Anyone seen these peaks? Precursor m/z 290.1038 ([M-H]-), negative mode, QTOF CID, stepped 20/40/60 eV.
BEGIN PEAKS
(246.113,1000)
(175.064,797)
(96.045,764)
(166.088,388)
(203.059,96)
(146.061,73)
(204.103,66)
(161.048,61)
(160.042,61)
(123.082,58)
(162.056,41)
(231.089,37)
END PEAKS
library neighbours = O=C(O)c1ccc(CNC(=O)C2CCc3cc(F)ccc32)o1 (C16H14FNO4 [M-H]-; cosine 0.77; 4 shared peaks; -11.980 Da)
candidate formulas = C6H19F2N7S2 (-0.2 ppm), C7H19ClFN5O4 (+0.4 ppm), C15H17NO5 (+1.4 ppm), C13H22FNOS2 (-5.5 ppm), C15H18ClN3O (-9.5 ppm); 27 CHNOPSFCl formulas within 10 ppm
formula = C15H17NO5
fragments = 246.113 C14H16NO3-; 203.059 C11H9NO3-; 175.064 C10H9NO2-; 166.088 C9H12NO2-; 96.045 C5H6NO-
name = 5-({[2-methyl-5-(propan-2-yl)furan-3-yl]formamido}methyl)furan-2-carboxylic acid
smiles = c1(C)oc(C(C)C)cc1C(=O)NCc1ccc(C(=O)O)o1
